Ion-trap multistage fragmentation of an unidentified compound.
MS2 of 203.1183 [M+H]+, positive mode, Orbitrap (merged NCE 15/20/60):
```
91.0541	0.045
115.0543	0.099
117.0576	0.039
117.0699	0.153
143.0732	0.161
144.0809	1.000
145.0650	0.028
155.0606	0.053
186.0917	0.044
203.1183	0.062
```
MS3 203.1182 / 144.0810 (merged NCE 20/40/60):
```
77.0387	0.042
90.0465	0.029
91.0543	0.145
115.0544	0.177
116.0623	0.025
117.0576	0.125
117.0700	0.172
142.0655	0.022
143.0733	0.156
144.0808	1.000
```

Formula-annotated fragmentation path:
C12H15N2O+, minus C2H5NO gives C10H10N+
- Top-ranked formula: C12H14N2O
- Can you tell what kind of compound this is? Indoles and derivatives / Indoles
- npclassifier: Alkaloids; Tryptophan alkaloids; Simple indole alkaloids
- Structure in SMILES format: c1cccc2c(CCNC(C)=O)c[nH]c12
- Name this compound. N-Acetyltryptamine
